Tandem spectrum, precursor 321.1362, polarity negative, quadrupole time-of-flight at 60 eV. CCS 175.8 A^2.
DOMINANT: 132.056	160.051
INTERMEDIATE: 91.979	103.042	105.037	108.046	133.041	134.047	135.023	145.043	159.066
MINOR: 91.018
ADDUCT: [M-H]-
NEUTRAL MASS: 322.1430
FORMULA: C18H18N4O2
SMILES: O(CC(=O)NCc1ccccc1C)c1cccc(-n2cncn2)c1
NAME: N-[(2-methylphenyl)methyl]-2-[3-(1H-1,2,4-triazol-1-yl)phenoxy]acetamide
